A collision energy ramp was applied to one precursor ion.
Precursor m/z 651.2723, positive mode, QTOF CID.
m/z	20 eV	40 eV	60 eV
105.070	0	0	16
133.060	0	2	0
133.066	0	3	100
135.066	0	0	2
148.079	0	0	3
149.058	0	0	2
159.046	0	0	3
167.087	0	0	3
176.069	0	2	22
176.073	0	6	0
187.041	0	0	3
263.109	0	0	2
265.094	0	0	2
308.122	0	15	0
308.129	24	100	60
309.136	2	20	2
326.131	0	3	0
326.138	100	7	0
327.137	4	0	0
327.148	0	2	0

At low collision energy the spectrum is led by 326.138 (C19H20NO4+); at high energy, 133.066 (C9H9O+) takes over.
What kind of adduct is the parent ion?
[2M+H]+
Major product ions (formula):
326.138 C19H20NO4+, 308.129 C19H18NO3+, 133.066 C9H9O+, 105.070 C8H9+
Formula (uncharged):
C19H19NO4
Annotation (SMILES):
O=C(O)c1cccc(CCNC(=O)C2COc3ccccc3C2)c1
